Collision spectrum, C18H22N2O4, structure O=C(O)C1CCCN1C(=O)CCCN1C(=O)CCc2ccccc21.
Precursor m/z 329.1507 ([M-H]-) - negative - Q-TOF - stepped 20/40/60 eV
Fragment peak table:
strong (>30%): 114.057 [C5H8NO2-] 329.150 [C18H21N2O4-]
medium (5-30%): 144.045 [C9H6NO-] 146.061 [C9H8NO-]
